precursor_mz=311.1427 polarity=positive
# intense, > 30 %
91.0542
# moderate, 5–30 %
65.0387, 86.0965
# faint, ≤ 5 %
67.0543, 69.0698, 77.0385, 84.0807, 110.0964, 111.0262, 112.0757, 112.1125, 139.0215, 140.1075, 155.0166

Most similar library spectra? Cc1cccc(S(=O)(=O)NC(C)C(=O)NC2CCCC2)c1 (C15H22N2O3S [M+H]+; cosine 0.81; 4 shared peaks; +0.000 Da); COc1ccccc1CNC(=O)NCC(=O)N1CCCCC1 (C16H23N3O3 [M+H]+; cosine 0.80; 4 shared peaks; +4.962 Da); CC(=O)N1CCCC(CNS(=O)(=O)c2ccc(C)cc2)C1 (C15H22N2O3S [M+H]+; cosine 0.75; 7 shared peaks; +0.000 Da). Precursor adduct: [M+H]+. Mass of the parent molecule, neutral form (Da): 310.1351. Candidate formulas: C15H22N2O3S (+1.0 ppm), C12H21ClF2N4O (-5.7 ppm), C13H19FN6S (-7.0 ppm); 38 CHNOPSFCl formulas within 10 ppm. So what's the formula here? C15H22N2O3S. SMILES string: Cc1ccc(S(=O)(=O)NCCC(=O)N2CCCCC2)cc1. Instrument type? Bruker timsTOF Pro 2. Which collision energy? 60 eV. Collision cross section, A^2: 172.1.
